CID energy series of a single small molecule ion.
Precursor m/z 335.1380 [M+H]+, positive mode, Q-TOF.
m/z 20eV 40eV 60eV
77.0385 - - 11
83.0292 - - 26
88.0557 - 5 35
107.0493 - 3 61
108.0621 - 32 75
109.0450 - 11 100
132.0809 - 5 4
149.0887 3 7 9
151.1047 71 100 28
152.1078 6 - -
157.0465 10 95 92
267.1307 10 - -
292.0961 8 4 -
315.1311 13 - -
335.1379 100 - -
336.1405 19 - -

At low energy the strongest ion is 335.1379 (C15H19F4N2O2+), but at high energy 109.0450 (C7H6F+) outgrows it.
Fragment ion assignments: 315.1311 C15H18F3N2O2+, 267.1307 C14H17F2N2O+, 151.1047 C6H13F2N2+, 109.0450 C7H6F+, 108.0621 C4H8F2N+, 107.0493 C7H7O+, 88.0557 C4H7FN+, 83.0292 C5H4F+
Elemental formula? C15H18F4N2O2
Proposed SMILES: O=C(Cc1cccc(OC(F)F)c1)N1CCN(CC(F)F)CC1
